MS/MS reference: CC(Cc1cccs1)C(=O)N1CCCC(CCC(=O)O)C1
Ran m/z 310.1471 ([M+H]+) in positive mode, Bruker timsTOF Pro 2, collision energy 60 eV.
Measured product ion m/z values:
strong (>30%): 96.082 97.011
medium (5-30%): 84.081 125.043 140.109
weak (<5%): 79.054 80.050 91.055 94.066 110.019 112.113
Ion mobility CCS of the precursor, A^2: 167.0
